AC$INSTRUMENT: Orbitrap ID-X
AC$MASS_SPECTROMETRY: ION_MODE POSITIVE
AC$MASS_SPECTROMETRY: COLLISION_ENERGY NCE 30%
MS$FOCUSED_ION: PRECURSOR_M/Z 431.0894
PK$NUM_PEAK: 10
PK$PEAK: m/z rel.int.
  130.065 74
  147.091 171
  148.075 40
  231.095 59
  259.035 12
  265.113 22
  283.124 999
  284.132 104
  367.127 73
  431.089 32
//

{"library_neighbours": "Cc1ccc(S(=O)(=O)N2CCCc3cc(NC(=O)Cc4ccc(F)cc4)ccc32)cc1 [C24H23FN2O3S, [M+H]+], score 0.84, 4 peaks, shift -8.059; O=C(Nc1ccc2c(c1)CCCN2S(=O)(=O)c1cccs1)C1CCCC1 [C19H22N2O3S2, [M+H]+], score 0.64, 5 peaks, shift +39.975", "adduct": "[M+H]+", "formula": "C21H19FN2O3S2", "fragments": "284.132 C17H17FN2O+; 283.124 C17H16FN2O+; 148.075 C9H10NO+; 147.091 C9H11N2+; 130.065 C9H8N+", "smiles": "c1c(NC(=O)Cc2ccc(F)cc2)ccc2c1N(S(=O)(=O)c1cccs1)CCC2"}
